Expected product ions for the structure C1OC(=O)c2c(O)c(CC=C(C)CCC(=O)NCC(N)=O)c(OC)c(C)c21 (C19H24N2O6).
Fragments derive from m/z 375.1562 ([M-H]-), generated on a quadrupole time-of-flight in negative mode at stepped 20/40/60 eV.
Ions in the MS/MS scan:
[375.156:100] [C19H23N2O6-]
[245.082:25] [C14H13O4-]
[191.035:20] [C10H7O4-]
[203.035:8]
[201.092:6] [C13H13O2-]
[314.139:3] [C18H20NO4-]
[301.108:3] [C17H17O5-]
[173.061:2] [C11H9O2-]
[217.087:2] [C13H13O3-]
[358.129:2] [C19H20NO6-]
Collision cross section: 188.9
